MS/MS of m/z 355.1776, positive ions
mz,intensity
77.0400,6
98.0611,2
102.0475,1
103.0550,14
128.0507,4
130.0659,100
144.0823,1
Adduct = [M+H]+
Candidate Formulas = C18H27ClN2O3 (-2.0 ppm), C19H22N4O3 (+3.2 ppm), C19H30O2S2 (+4.5 ppm), C14H23ClN8O (+5.6 ppm), C18H26O7 (+7.0 ppm); 51 CHNOPSFCl formulas within 10 ppm
Formula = C19H22N4O3
Smiles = CC(C)c1nnc(C2COCCN2C(=O)Cn2ccc3ccccc32)o1
Instrument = Bruker timsTOF Pro 2
Collision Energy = 60 eV
Ccs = 182.7
